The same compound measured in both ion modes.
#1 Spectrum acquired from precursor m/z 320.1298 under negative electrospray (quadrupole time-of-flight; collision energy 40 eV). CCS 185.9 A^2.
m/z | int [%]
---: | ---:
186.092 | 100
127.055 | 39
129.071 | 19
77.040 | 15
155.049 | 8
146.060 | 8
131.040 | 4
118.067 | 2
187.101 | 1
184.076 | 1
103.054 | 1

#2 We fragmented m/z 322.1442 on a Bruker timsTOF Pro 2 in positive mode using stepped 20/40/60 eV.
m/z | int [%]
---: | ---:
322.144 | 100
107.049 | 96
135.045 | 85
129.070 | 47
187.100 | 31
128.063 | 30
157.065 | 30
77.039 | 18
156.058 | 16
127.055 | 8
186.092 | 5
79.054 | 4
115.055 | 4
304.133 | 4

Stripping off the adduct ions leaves 321.1371 from 320.1298 as [M-H]-, 321.1369 from 322.1442 as [M+H]+.
Formula: C20H19NO3
Fragments: from the [M-H]- precursor, 186.092 C12H12NO-; 155.049 C11H7O-; 129.071 C10H9-; 127.055 C10H7-; 77.040 C6H5-
Smiles: CN(Cc1ccc(C(=O)O)cc1)C(=O)C1C2Cc3ccccc3C21
